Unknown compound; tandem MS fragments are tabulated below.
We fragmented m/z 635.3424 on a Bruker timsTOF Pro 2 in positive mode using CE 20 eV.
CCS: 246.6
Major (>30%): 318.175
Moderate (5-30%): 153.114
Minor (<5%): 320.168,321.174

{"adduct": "[2M+H]+", "formula": "C16H23N5S", "smiles": "CCc1nc2c(s1)C(NCc1nnc3n1CCCC3)CCC2", "name": "2-ethyl-N-({5H,6H,7H,8H-[1,2,4]triazolo[4,3-a]pyridin-3-yl}methyl)-4,5,6,7-tetrahydro-1,3-benzothiazol-7-amine"}
